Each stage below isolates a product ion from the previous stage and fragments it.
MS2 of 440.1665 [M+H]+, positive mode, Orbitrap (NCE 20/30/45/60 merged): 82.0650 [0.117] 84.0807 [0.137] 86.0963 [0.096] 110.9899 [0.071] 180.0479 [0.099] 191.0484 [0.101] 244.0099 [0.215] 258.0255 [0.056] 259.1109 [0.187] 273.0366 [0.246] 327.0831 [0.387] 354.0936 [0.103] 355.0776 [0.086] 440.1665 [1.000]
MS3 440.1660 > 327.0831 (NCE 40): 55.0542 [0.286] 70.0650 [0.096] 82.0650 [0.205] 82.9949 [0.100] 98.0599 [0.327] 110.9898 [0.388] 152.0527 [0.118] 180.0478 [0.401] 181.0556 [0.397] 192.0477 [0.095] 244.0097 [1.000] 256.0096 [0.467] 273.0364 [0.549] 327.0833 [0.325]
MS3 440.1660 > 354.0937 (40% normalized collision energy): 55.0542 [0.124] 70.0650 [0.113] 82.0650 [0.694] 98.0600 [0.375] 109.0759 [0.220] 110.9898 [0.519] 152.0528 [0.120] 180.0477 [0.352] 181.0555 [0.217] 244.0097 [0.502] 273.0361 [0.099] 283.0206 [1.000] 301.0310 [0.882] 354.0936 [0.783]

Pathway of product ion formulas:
C20H30N3O4S2+ -(C6H11NO)-> C14H19N2O3S2+
C20H30N3O4S2+ -(C5H10O)-> C15H20N3O3S2+
formula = C20H29N3O4S2
name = N-CYCLOPENTYL-1-{[4-(PYRROLIDINE-1-CARBONYL)THIOPHEN-2-YL]SULFONYL}PIPERIDINE-4-CARBOXAMIDE
smiles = O=C(NC1CCCC1)C1CCN(S(=O)(=O)c2cc(C(=O)N3CCCC3)cs2)CC1
